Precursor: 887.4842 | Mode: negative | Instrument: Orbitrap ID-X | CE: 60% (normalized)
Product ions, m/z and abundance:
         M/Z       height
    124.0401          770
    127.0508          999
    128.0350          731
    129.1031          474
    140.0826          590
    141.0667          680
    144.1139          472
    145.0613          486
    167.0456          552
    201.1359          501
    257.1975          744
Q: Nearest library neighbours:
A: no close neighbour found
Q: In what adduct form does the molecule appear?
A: [M-H]-
Q: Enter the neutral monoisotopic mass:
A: 888.4916
Q: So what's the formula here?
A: C38H68N10O14
Q: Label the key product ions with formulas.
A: 145.0613 C5H9N2O3-; 128.0350 C5H6NO3-; 127.0508 C5H7N2O2-
Q: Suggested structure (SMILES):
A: CC(=O)NC(CC(C)C)C(=O)NC(CCCCN)C(=O)NC(CCCCN)C(=O)NC(C(=O)NC(CCC(=O)O)C(=O)NC(C(=O)NC(CCC(N)=O)C(=O)O)C(C)O)C(C)O
